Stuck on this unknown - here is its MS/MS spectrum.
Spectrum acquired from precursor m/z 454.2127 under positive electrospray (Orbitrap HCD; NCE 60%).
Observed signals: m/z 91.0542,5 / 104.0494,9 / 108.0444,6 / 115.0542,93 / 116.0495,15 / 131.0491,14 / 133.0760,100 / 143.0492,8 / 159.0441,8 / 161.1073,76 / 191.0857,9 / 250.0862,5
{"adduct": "[M+H]+", "formula": "C28H27N3O3", "name": "2-(4-ethoxyphenyl)-3a,9-diphenylperhydro-pyrazolo[1,2-a]pyrrolo[3,4-c]pyrazole-1,3-dione", "smiles": "CCOc1ccc(N2C(=O)C3C(c4ccccc4)N4CCCN4C3(c3ccccc3)C2=O)cc1"}
